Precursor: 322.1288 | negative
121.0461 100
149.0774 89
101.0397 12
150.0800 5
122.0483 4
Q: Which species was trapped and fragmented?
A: [M-H]-
Q: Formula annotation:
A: C17H22FNO2S
Q: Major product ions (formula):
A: 149.0774 C10H10F-, 121.0461 C8H6F-, 101.0397 C8H5-
Q: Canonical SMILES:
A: O=C(NCC1(O)CCSCC1)C1(c2cccc(F)c2)CCC1
Q: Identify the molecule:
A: 1-(3-fluorophenyl)-N-[(4-hydroxythian-4-yl)methyl]cyclobutane-1-carboxamide
Q: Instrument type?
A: Bruker timsTOF Pro 2
Q: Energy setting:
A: 40 eV
Q: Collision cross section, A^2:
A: 176.0
